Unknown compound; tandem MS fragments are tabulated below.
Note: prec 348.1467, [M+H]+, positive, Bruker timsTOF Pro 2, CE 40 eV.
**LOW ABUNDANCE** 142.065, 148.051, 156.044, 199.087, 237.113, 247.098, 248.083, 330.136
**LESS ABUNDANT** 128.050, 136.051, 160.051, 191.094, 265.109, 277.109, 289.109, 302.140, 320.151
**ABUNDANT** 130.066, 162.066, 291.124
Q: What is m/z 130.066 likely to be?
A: C9H8N+
Q: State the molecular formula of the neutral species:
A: C19H17N5O2
Q: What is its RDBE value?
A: 14
Q: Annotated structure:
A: O=C1CN(c2ccc(NC(=O)c3ccc4ccccc4n3)cn2)CCN1
